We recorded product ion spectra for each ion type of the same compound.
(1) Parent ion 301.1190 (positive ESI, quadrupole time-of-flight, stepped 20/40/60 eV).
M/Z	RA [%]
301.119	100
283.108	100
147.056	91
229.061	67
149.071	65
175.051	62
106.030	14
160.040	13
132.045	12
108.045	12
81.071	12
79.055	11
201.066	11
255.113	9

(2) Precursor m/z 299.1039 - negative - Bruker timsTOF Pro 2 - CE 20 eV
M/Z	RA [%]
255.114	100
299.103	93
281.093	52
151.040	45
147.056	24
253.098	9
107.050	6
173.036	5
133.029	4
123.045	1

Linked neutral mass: 300.1117 from 301.1190 as [M+H]+; 300.1112 from 299.1039 as [M-H]-
Provide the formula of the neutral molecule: C16H16N2O4. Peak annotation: from the [M-H]- precursor, 281.093 C16H13N2O3-, 255.114 C15H15N2O2-, 253.098 C15H13N2O2-, 151.040 C8H7O3-, 147.056 C8H7N2O-. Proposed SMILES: Cc1nc2cc(NC(=O)C3CC=CCC3C(=O)O)ccc2o1.
